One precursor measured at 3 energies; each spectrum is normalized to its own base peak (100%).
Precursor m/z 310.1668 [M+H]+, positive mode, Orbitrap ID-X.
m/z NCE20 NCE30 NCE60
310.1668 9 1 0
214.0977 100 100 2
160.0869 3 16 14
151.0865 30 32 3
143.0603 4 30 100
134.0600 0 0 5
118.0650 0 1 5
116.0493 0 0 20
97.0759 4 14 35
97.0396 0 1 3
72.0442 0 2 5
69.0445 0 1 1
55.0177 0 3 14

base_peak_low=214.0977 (C12H12N3O+); base_peak_high=143.0603 (C9H7N2+)
Question: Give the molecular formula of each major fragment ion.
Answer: 214.0977 C12H12N3O+, 160.0869 C9H10N3+, 151.0865 C8H11N2O+, 143.0603 C9H7N2+, 116.0493 C8H6N+, 97.0759 C5H9N2+, 55.0177 C3H3O+
Question: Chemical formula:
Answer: C17H19N5O
Question: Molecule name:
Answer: 3-(3,5-dimethyl-1H-pyrazol-1-yl)-N'-(1H-indol-3-ylmethylene)propanohydrazide
Question: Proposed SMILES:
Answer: Cc1cc(C)n(CCC(=O)NN=Cc2c[nH]c3ccccc23)n1
